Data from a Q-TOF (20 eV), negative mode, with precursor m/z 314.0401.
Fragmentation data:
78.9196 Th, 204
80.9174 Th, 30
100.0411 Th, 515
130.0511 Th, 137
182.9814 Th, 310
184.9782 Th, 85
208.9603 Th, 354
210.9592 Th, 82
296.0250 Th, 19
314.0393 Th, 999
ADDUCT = [M-H]-
NEUTRAL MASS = 315.0470
PRECURSOR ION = C13H17BrNO3-
FRAGMENTS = 208.9603 C9H6BrO-; 182.9814 C8H8Br-; 100.0411 C4H6NO2-
DIAGNOSTIC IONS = 78.9196 = bromide
FORMULA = C13H18BrNO3
RDBE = 5
GROUPS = amide; alcohol; benzene ring; aryl bromide
SMILES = C(C)(CO)(CO)NC(=O)Cc1ccc(Br)cc1C
